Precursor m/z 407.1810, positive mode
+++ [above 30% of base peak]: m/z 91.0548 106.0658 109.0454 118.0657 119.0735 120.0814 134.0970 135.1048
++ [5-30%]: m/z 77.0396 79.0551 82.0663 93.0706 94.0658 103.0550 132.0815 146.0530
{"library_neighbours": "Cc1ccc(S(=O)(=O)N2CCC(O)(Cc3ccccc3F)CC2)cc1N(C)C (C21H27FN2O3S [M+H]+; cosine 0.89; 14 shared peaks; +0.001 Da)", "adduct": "[M+H]+", "formula": "C21H27FN2O3S", "diagnostic_ions": "109.0454 = fluorobenzyl, 91.0548 = benzyl/tropylium", "rdbe": "9", "groups": "alcohol, aniline nitrogen, sulfonamide, benzene ring, pyrrolidine, aryl fluoride", "smiles": "OCC1(Cc2ccc(F)cc2)CCN(S(=O)(=O)c2ccc(C)c(N(C)C)c2)C1", "instrument": "Bruker timsTOF Pro 2", "collision_energy": "60 eV", "ccs": "193.9"}
